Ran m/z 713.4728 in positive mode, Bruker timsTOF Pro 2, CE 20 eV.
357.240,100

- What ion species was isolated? [2M+H]+
- Neutral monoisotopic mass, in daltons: 356.2325
- What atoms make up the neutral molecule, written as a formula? C19H28N6O
- Formula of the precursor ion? C38H57N12O2+
- What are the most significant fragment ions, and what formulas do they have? 357.240 C19H29N6O+
